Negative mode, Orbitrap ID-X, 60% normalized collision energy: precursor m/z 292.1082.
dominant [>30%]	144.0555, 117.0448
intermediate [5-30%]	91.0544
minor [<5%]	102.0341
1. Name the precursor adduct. [M-H]-
2. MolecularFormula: C17H15N3O2
3. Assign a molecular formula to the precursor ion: C17H14N3O2-
4. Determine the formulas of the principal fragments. 144.0555 C8H6N3-; 91.0544 C7H7-
5. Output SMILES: O=C(O)C(Cc1ccccc1)Nc1ncnc2ccccc12
